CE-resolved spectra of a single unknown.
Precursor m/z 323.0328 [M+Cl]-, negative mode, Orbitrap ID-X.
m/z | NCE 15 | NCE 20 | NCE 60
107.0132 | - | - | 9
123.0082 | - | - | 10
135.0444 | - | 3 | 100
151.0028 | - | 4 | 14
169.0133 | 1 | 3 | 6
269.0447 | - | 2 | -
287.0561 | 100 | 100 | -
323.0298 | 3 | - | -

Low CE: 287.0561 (C15H11O6-) most intense. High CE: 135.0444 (C8H7O2-) most intense.
{"fragments": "287.0561 C15H11O6-, 151.0028 C7H3O4-, 135.0444 C8H7O2-", "formula": "C15H12O6", "class": "Phenylpropanoids and polyketides / Flavonoids", "np_class": "Shikimates and Phenylpropanoids / Flavonoids", "smiles": "O=C1CC(c2ccc(O)c(O)c2)Oc2c1ccc(O)c2O", "name": "Isookanin", "main_family": "Fabaceae"}
